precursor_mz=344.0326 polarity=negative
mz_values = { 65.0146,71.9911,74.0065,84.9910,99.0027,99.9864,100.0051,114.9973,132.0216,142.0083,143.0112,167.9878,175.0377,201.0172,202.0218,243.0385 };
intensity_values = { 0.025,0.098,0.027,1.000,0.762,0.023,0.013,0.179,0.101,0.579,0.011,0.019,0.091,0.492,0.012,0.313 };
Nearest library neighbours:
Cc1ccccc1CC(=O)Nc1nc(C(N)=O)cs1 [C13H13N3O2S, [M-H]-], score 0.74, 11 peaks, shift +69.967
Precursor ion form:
[M-H]-
Neutral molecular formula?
C13H10F3N3O3S
Ion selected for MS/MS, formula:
C13H9F3N3O3S-
Label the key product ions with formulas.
201.0172 C9H4F3O2-, 175.0377 C8H6F3O-, 142.0083 C4H4N3OS-, 99.0027 C3H3N2S-, 84.9910 CF3O-
Canonical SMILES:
NC(=O)c1csc(NC(=O)Cc2ccc(OC(F)(F)F)cc2)n1
Instrument:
Bruker timsTOF Pro 2
Which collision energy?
40 eV
Collision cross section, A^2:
176.6
